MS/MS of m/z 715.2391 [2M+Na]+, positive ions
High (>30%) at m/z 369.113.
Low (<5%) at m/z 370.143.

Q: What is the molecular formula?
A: C17H16F2N4O2
Q: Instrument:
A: Bruker timsTOF Pro 2
Q: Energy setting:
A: 60 eV
Q: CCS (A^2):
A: 242.2
